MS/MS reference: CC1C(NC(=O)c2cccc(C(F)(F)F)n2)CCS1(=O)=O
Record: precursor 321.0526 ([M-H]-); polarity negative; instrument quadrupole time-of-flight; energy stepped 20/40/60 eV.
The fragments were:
[63.962,11]
[126.016,33]
[146.023,14]
[189.029,25]
[229.060,9]
[245.054,9]
[257.092,24]
[321.053,100]
